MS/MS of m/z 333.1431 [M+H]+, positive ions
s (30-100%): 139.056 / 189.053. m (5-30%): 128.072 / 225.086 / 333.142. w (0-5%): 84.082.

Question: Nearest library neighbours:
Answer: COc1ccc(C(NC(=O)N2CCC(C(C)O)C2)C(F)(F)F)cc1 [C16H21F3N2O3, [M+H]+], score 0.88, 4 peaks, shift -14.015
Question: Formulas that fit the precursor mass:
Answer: C20H25ClS (-2.2 ppm), C15H19F3N2O3 (+3.2 ppm), C19H22FO2P (+5.1 ppm); 62 CHNOPSFCl formulas within 10 ppm
Question: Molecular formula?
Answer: C15H19F3N2O3
Question: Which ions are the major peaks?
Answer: 225.086 C8H12F3N2O2+; 189.053 C9H8F3O+; 128.072 C6H10NO2+
Question: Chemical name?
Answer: 3-ethyl-3-hydroxy-N-[2,2,2-trifluoro-1-(4-methoxyphenyl)ethyl]azetidine-1-carboxamide
Question: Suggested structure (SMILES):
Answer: CCC1(O)CN(C(=O)NC(c2ccc(OC)cc2)C(F)(F)F)C1
Question: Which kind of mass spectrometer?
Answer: Bruker timsTOF Pro 2
Question: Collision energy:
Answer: 20/40/60 eV combined
Question: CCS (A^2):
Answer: 174.6
